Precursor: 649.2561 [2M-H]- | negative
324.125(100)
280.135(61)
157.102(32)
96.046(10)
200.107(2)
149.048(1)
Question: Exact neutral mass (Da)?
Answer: 325.1314
Question: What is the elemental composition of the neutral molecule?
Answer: C19H19NO4
Question: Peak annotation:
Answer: 324.125 C19H18NO4-, 280.135 C18H18NO2-, 157.102 C12H13-, 96.046 C5H6NO-
Question: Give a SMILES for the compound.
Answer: O=C(O)c1ccc(CNC(=O)C2CC23CCCc2ccccc23)o1
Question: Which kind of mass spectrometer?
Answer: Bruker timsTOF Pro 2
Question: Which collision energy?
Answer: 20/40/60 eV combined
Question: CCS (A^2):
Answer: 236.0
